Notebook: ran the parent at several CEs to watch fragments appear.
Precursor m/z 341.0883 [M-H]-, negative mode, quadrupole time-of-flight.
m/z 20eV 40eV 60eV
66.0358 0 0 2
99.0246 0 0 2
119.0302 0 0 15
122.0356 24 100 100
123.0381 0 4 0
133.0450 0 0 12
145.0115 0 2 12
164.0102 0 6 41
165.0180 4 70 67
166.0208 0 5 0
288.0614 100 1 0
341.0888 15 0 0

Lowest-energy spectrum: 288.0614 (C14H11FN3OS-) on top. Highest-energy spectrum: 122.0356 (C5H4N3O-) on top.
Write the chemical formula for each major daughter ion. 288.0614 C14H11FN3OS-; 165.0180 C9H6FS-; 164.0102 C9H5FS-; 145.0115 C9H5S-; 122.0356 C5H4N3O-
Elemental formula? C17H15FN4OS
Connectivity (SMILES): Cc1cc(NC(=O)c2sc3ccc(F)cc3c2C)n(CCC#N)n1
